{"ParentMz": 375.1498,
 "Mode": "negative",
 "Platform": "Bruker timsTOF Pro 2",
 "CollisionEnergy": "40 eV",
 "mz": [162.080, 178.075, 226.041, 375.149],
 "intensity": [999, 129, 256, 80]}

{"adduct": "[M-H]-", "neutral_mass": "376.1569", "formula": "C18H24N4O3S", "fragments": "162.080 C9H10N2O-", "rdbe": "9", "groups": "amide; sulfonamide; pyridine; pyrrolidine", "smiles": "CC(C)N(Cc1ccccn1)S(=O)(=O)c1c[nH]c(C(=O)N2CCCC2)c1"}
